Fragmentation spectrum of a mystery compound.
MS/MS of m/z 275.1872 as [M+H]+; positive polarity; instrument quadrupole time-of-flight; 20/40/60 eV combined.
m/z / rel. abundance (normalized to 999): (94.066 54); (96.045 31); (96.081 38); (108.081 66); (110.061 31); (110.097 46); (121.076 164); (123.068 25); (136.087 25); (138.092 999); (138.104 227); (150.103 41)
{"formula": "C15H22N4O", "groups": "tertiary amine; pyrrolidine; pyrazole", "smiles": "n1c(C(C)C)oc(CN2CCCC2c2ccn[nH]2)c1C"}
